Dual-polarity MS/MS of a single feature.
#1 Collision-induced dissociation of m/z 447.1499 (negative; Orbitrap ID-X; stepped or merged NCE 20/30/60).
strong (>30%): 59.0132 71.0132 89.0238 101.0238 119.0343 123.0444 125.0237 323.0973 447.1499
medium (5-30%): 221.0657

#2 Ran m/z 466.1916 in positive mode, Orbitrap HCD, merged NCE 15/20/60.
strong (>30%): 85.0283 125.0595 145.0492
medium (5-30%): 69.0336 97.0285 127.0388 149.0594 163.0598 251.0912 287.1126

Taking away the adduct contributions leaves 448.1572 from 447.1499 as [M-H]-, 448.1578 from 466.1916 as [M+NH4]+.
FORMULA	C19H28O12
FRAGMENTS	from the [M+NH4]+ precursor, 163.0598 C6H11O5+; 145.0492 C6H9O4+; 125.0595 C7H9O2+; 85.0283 C4H5O2+; 69.0336 C4H5O+
SMILES	Cc1cc(O)cc(OC2OC(COC3OC(CO)C(O)C(O)C3O)C(O)C(O)C2O)c1
NAME	Orcinol gentiobioside
MAIN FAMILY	Hypoxidaceae
